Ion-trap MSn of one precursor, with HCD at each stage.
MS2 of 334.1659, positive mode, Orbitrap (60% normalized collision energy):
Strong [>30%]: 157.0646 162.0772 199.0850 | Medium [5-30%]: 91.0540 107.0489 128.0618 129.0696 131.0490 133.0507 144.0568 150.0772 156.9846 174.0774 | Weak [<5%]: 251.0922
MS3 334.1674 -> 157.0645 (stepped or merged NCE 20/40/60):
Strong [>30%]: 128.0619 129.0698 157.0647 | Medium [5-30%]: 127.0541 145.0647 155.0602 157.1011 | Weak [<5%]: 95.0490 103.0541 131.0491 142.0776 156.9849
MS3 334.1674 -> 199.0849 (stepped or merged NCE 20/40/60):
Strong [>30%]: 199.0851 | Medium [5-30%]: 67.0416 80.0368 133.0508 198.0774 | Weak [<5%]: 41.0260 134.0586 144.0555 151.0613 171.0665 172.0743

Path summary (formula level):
C19H20N5O+ -(C8H11N5)-> C11H9O+
C19H20N5O+ -(C9H11O)-> C10H9N5+
adduct: [M+H]+
formula: C19H19N5O
smiles: Cn1ncc2c(N3CCCC4(C=Cc5ccccc5O4)C3)ncnc21
